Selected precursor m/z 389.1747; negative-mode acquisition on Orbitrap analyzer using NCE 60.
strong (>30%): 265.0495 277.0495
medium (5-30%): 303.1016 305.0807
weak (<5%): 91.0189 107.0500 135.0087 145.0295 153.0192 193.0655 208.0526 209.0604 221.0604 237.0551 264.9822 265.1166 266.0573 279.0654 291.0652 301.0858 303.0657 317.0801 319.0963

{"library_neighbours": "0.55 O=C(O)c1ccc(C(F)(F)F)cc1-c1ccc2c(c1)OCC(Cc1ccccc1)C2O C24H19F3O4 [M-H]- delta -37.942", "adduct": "[M-H]-", "candidate_formulas": "C17H31Cl2F3N2 (+0.9 ppm), C25H26O4 (-2.9 ppm), C17H33ClF2O3S (+3.3 ppm); 51 CHNOPSFCl formulas within 5 ppm", "formula": "C25H26O4", "fragments": "305.0807 C19H13O4-, 303.1016 C20H15O3-, 301.0858 C20H13O3-, 291.0652 C18H11O4-, 265.0495 C16H9O4-", "np_class": "Shikimates and Phenylpropanoids > Isoflavonoids > Isoflavones", "name": "Corylifol A", "smiles": "CC(C)=CCCC(C)=CCc1cc(-c2coc3cc(O)ccc3c2=O)ccc1O"}
